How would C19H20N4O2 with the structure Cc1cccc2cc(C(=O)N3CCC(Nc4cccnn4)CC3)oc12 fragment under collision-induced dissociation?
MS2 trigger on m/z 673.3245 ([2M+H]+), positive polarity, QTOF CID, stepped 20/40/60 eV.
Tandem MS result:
+++ 30-100%: 337.166 | ++ 5-30%: 159.045 205.110 242.117 | + 0-5%: 96.056
